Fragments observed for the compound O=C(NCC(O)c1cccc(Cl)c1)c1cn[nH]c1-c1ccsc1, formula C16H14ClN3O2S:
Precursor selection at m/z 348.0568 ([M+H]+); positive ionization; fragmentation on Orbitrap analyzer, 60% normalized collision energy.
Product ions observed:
119.0729 2 C8H9N+
121.0106 4
122.0059 14
134.0060 4 C7H4NS+
150.0008 48
177.0117 100 C8H5N2OS+
